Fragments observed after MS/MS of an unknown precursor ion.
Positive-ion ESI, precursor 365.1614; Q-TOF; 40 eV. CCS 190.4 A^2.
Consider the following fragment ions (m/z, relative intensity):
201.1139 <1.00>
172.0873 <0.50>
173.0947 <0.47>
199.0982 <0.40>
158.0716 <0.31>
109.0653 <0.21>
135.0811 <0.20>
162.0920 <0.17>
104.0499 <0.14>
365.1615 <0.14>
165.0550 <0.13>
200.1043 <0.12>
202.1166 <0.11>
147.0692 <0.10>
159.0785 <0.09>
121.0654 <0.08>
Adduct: [M+H]+
Neutral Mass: 364.1535
Precursor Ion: C20H21N4O3+
Fragments: 201.1139 C11H13N4+; 199.0982 C11H11N4+; 172.0873 C10H10N3+; 165.0550 C9H9O3+; 162.0920 C10H12NO+; 158.0716 C9H8N3+; 109.0653 C7H9O+; 104.0499 C7H6N+
Formula: C20H20N4O3
Groups: carboxylic acid; methoxy; tertiary amine; benzene ring
Smiles: COc1cccc(C(C(=O)O)N2CCn3c(nnc3-c3ccccc3)C2)c1
